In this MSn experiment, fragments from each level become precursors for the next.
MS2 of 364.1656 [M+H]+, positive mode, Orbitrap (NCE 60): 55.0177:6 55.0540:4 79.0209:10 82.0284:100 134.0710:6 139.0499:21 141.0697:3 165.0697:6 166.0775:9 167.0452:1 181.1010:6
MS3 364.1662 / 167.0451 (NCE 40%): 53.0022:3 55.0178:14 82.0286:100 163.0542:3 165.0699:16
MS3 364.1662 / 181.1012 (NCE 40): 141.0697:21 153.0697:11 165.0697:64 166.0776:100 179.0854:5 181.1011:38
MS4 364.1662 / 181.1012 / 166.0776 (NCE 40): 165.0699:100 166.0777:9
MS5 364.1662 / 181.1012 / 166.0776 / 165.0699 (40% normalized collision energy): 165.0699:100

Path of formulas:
C21H22N3O3+, minus C14H15N gives C7H7N2O3+
C21H22N3O3+, minus C7H9N3O3 gives C14H13+, minus CH3 gives C13H10+, minus H gives C13H9+
1. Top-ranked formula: C21H21N3O3
2. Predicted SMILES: c1cn(CC(=O)N2CCCC2c2cccc3ccccc23)c(=O)n(C)c1=O
